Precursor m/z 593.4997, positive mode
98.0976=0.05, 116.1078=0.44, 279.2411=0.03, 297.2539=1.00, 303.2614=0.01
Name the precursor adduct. [2M+H]+
Formula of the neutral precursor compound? C17H32N2O2
Report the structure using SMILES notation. CC(C)CC1(CNC(=O)N(C)CC2CC(O)C2)CCCC1
Instrument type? Bruker timsTOF Pro 2
Collision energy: 20/40/60 eV combined
Collision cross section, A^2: 250.4
